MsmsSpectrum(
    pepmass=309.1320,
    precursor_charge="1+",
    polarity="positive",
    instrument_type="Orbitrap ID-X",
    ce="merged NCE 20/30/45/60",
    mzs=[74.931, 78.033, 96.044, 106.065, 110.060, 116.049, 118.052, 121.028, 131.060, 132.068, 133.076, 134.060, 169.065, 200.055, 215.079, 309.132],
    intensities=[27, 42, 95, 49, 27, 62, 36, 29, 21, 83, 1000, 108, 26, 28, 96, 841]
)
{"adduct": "[M+H]+", "formula": "C15H15F3N4", "groups": "pyridine; trifluoromethyl", "smiles": "N1(c2ccccn2)CC(N(C)c2ccc(C(F)(F)F)cn2)C1", "name": "N-methyl-N-[1-(pyridin-2-yl)azetidin-3-yl]-5-(trifluoromethyl)pyridin-2-amine"}
